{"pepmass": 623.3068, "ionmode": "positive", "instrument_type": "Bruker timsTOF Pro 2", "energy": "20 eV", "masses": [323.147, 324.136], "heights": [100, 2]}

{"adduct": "[2M+Na]+", "formula": "C16H20N4O2"}
